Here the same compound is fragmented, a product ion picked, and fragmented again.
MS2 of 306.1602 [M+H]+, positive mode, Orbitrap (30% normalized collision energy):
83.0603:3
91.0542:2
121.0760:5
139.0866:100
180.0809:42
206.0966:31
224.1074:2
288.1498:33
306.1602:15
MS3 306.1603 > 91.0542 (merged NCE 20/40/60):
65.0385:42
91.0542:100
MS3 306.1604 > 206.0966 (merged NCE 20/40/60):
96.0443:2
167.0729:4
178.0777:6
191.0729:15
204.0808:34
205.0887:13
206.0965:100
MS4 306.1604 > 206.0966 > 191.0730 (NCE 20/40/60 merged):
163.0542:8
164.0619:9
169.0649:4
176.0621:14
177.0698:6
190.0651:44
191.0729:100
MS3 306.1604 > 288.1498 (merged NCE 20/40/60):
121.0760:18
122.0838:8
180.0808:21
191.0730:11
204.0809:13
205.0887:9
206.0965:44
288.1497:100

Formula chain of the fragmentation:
C19H20N3O+ -(C4H8N2O)-> C15H12N+ -(CH3)-> C14H9N+
C19H20N3O+ -(H2O)-> C19H18N3+
formula	C19H19N3O
smiles	Cc1ccn(CC(O)Cn2c3ccccc3c3ccccc32)n1
